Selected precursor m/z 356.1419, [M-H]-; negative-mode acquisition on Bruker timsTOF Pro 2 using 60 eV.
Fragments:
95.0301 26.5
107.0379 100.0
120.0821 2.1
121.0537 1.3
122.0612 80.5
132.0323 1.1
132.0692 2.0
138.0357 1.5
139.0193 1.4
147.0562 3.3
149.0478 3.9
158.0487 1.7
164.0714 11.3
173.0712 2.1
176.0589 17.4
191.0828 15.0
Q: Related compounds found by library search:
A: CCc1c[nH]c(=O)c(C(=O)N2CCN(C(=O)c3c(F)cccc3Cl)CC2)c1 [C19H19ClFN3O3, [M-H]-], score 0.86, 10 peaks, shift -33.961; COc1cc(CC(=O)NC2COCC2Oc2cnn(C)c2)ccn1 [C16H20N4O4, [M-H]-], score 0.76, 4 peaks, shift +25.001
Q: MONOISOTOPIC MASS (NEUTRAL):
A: 357.1489
Q: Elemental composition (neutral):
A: C19H20FN3O3
Q: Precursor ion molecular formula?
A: C19H19FN3O3-
Q: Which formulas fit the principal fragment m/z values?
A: 122.0612 C7H8NO-, 107.0379 C6H5NO-, 95.0301 C6H4F-
Q: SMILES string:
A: CCc1c[nH]c(=O)c(C(=O)N2CCN(C(=O)c3ccc(F)cc3)CC2)c1
